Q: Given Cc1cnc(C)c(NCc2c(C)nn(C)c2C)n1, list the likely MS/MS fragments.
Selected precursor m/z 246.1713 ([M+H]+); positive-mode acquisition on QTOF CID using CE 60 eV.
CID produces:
# tall, >30%
123.092 [C7H11N2+]
# medium, 5-30%
82.066	97.077 [C5H9N2+]
# short, <5%
80.050 [C5H6N+]	94.066 [C6H8N+]	107.061 [C6H7N2+]
CCS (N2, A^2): 166.7
